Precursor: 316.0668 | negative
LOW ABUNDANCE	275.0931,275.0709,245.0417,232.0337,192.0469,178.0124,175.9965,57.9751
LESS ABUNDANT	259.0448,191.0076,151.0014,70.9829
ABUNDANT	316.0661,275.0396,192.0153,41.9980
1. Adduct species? [M-H]-
2. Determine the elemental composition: C14H12FN5OS
3. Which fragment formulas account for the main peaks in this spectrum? 232.0337 C11H7FN3S-, 192.0153 C9H5FN2S-, 191.0076 C9H4FN2S-, 178.0124 C9H5FNS-
4. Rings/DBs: 11
5. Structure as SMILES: CC(=NNc1nc(-c2ccc(F)cc2)cs1)c1nonc1C
6. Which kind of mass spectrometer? Orbitrap ID-X
7. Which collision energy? stepped or merged NCE 20/30/60
